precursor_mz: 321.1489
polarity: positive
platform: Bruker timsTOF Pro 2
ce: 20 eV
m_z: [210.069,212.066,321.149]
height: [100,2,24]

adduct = [M+H]+
formula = C16H21ClN4O
precursor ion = C16H22ClN4O+
smiles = CCc1nnc(CN2CCC(Oc3ccccc3Cl)C2)n1C
